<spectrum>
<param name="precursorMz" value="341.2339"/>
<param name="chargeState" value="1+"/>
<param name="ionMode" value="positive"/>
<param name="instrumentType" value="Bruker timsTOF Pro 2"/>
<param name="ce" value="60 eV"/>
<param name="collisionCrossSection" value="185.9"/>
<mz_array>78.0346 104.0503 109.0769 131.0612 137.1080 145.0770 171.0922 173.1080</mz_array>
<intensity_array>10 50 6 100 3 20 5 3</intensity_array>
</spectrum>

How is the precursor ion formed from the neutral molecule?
[M+H]+
Theoretical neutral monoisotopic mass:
340.2263
What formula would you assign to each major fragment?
171.0922 C11H11N2+, 145.0770 C9H9N2+, 131.0612 C8H7N2+, 109.0769 C6H9N2+, 104.0503 C7H6N+, 78.0346 C5H4N+
Assign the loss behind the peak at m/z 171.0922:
C9H18N2O
Which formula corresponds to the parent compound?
C20H28N4O
Total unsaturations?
9
Suggested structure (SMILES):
CC1CCN(C(=O)C2CCN(Cc3cnn4ccccc34)CC2)CC1
Known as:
4-methyl-1-[1-({pyrazolo[1,5-a]pyridin-3-yl}methyl)piperidine-4-carbonyl]piperidine
